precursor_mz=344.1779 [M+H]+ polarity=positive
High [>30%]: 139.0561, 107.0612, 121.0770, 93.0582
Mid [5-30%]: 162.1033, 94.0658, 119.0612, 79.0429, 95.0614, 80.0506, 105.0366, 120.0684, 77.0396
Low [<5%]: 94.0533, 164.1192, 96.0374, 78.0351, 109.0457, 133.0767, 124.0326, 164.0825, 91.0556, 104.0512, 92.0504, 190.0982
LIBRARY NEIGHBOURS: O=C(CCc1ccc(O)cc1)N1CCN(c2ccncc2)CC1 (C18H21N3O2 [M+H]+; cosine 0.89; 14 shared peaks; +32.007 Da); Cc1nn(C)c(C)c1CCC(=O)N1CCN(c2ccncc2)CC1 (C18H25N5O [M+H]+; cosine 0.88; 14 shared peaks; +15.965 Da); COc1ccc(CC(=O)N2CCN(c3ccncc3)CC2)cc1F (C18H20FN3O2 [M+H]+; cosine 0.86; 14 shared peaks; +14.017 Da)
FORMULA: C19H22FN3O2
RDBE: 10
SMILES: COc1ccc(CCC(=O)N2CCN(c3ccncc3)CC2)cc1F
INSTRUMENT: Bruker timsTOF Pro 2
COLLISION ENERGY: 60 eV
CCS: 171.0
